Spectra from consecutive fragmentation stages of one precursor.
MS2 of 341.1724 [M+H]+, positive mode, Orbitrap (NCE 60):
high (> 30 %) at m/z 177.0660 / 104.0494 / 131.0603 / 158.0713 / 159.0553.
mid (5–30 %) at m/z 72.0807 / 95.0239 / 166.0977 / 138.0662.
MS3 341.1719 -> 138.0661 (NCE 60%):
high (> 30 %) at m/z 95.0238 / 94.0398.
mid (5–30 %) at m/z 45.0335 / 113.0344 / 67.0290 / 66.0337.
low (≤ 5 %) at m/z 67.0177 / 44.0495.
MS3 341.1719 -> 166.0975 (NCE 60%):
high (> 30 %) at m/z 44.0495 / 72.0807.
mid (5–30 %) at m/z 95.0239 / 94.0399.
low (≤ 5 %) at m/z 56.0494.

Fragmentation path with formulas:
C17H21N6O2+ -(C11H13N3O)-> C6H8N3O+
C17H21N6O2+ -(C9H9N3O)-> C8H12N3O+
{"formula": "C17H20N6O2", "smiles": "CCN(CCNC(=O)c1ccn[nH]1)C(=O)c1cc(C)cc2cn[nH]c12"}
